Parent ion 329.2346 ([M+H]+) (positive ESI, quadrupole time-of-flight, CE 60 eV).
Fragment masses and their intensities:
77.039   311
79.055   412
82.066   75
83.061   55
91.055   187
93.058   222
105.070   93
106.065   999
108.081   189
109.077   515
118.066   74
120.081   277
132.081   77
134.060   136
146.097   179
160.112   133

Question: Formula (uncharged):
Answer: C19H28N4O
Question: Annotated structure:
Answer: Cc1c(NCC(C)(C)C)cccc1C(=O)NCCc1cnn(C)c1
Question: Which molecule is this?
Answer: 3-[(2,2-dimethylpropyl)amino]-2-methyl-N-[2-(1-methyl-1H-pyrazol-4-yl)ethyl]benzamide
